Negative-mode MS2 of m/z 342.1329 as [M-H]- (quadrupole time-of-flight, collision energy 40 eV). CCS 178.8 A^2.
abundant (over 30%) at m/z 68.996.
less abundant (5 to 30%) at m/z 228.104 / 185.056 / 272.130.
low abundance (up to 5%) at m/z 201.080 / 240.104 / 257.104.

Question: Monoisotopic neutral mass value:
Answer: 343.1395
Question: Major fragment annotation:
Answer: 272.130 C16H18NO3-, 201.080 C12H11NO2-, 68.996 CF3-
Question: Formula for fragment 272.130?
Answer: C16H18NO3-
Question: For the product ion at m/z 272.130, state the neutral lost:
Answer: CHF3
Question: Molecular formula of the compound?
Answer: C17H20F3NO3
Question: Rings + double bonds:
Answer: 7
Question: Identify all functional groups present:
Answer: amide; methoxy; benzene ring; furan; trifluoromethyl
Question: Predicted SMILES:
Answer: COCC(C)(NC(=O)Cc1coc2cc(C)c(C)cc12)C(F)(F)F
Question: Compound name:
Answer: 2-(5,6-dimethyl-1-benzofuran-3-yl)-N-(1,1,1-trifluoro-3-methoxy-2-methylpropan-2-yl)acetamide
